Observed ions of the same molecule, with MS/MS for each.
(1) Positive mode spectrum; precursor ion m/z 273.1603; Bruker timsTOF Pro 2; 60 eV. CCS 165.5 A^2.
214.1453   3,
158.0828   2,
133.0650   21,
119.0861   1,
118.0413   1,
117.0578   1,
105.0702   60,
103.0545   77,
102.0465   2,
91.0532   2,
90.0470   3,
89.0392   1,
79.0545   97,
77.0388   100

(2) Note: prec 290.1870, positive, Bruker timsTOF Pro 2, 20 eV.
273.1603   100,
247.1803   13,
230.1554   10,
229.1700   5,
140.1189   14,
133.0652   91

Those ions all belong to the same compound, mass 289.1796 from 273.1603 as [M+H-NH3]+; 289.1797 from 290.1870 as [M+H]+.
Formula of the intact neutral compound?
C16H23N3O2
Fragmentation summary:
from the [M+H-NH3]+ precursor, 133.0650 C9H9O+, 105.0702 C8H9+, 103.0545 C8H7+, 79.0545 C6H7+, 77.0388 C6H5+
Structure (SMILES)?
CCc1ccc(C(=O)N2CCCCC2CNC(N)=O)cc1
